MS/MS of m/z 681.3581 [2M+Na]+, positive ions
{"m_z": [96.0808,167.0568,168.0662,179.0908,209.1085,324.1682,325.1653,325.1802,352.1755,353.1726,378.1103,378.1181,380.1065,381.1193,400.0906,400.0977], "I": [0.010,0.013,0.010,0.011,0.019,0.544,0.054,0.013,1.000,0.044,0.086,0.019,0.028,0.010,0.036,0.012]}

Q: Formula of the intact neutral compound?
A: C17H23N5O2
Q: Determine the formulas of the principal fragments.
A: 352.1755 C17H23N5NaO2+
Q: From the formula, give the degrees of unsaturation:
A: 9
Q: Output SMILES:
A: CCN(CC1CCOC1)C(=O)C(Cc1ccccc1)n1cnnn1
Q: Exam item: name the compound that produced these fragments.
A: N-ethyl-N-[(oxolan-3-yl)methyl]-3-phenyl-2-(1H-1,2,3,4-tetrazol-1-yl)propanamide
Q: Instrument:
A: Bruker timsTOF Pro 2
Q: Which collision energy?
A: 40 eV
Q: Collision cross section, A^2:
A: 251.4
